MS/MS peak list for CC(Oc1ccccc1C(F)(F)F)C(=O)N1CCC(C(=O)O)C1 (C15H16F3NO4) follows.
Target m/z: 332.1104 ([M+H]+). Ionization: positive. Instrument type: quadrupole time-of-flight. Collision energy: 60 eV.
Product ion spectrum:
142.0868 = 100% [C7H12NO2+], 96.0813 = 61% [C6H10N+], 98.0604 = 47% [C5H8NO+], 70.0657 = 27% [C4H8N+], 143.0308 = 27% [C7H5F2O+], 126.0920 = 23% [C7H12NO+], 149.0402 = 21% [C9H6FO+], 95.0297 = 19%
